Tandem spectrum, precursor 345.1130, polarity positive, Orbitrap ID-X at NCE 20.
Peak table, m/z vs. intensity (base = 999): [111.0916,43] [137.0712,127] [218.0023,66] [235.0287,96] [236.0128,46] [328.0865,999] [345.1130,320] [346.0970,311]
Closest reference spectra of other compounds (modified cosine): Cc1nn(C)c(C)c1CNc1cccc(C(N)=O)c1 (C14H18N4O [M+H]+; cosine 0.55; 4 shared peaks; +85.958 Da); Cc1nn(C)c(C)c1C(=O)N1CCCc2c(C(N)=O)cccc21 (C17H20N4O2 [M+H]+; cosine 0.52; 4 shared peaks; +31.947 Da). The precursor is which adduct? [M+H]+. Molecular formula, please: C15H16N6O2S. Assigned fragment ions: 328.0865 C15H14N5O2S+, 235.0287 C9H7N4O2S+, 218.0023 C9H4N3O2S+, 137.0712 C7H9N2O+, 111.0916 C6H11N2+. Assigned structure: CCn1nc(C)cc1C(=O)Nc1nc(-c2c[nH]c(C(N)=O)c2)cs1.
